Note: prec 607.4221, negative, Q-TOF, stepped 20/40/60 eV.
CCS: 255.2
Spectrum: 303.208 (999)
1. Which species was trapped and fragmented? [2M-H]-
2. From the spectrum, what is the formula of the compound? C18H28N2O2
